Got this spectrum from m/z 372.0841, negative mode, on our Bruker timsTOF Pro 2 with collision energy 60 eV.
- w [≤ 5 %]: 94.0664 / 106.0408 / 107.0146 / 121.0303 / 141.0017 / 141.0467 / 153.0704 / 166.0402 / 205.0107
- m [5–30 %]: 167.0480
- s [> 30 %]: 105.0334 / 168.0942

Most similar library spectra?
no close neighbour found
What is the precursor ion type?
[M-H]-
Elemental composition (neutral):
C15H17F2N3O4S
Determine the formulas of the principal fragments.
168.0942 C8H11FN3-, 141.0017 C6H5O2S-, 105.0334 C7H5O-
Rings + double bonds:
8
Translate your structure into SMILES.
CC(C)Cn1cc(NS(=O)(=O)c2cccc(C(=O)O)c2)c(C(F)F)n1
